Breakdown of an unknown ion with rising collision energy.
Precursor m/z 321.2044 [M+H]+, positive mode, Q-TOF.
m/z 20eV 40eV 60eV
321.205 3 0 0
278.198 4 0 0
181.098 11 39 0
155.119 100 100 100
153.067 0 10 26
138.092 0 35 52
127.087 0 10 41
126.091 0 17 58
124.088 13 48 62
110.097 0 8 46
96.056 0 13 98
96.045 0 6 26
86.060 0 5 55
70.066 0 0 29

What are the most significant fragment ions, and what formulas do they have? 181.098 C9H13N2O2+, 155.119 C8H15N2O+, 153.067 C7H9N2O2+, 138.092 C8H12NO+, 127.087 C6H11N2O+, 126.091 C7H12NO+, 124.088 C6H10N3+, 110.097 C7H12N+. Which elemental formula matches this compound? C15H24N6O2. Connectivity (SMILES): CCn1nc(C)c(CNC(=O)N2CCC(N3CCCC3=O)C2)n1.
